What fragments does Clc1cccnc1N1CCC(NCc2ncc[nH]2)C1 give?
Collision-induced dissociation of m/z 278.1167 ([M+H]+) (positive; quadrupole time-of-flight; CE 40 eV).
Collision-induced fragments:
| mz | I(rel) | Annotation |
| :--- | :--- | :--- |
| 81.0454 | 46 | C4H5N2+ |
| 82.0657 | 27 | C5H8N+ |
| 111.9956 | 17 | C5H3ClN+ |
| 141.0221 | 37 | C6H6ClN2+ |
| 153.0216 | 42 | C7H6ClN2+ |
| 166.0294 | 15 | C8H7ClN2+ |
| 179.0374 | 46 | C9H8ClN2+ |
| 181.0531 | 100 | C9H10ClN2+ |
CCS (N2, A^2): 157.7
